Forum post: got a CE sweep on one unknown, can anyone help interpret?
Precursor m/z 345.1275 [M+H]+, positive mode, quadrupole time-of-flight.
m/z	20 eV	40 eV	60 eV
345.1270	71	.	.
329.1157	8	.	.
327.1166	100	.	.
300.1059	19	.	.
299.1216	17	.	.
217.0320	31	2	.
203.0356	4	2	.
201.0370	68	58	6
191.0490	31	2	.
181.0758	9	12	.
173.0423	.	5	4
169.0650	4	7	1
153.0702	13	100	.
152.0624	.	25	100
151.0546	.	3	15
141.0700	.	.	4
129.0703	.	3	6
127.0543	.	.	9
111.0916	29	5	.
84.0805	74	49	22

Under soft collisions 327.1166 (C18H19N2O2S+) leads; under hard collisions 152.0624 (C12H8+) leads.
FRAGMENTS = 327.1166 C18H19N2O2S+, 300.1059 C17H18NO2S+, 299.1216 C17H19N2OS+, 217.0320 C12H9O2S+, 201.0370 C12H9OS+, 153.0702 C12H9+, 152.0624 C12H8+, 151.0546 C12H7+
FORMULA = C18H20N2O3S
SMILES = O=C1NCCCCC1NS(=O)(=O)c1ccc(-c2ccccc2)cc1
